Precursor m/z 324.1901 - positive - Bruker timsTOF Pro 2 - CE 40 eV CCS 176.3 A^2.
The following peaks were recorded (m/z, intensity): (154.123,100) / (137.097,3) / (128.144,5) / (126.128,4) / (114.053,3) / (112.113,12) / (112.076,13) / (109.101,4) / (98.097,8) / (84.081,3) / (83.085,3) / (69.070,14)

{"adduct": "[M+H]+", "precursor_ion": "C14H25F3N3O2+", "diagnostic_ions": "84.081 = tetrahydropyridinium (piperidine type)", "formula": "C14H24F3N3O2", "rdbe": "3", "groups": "amide, urea, piperidine, trifluoromethyl", "smiles": "CC(C)C1CCN(C(=O)NCC(=O)N(C)CC(F)(F)F)CC1"}
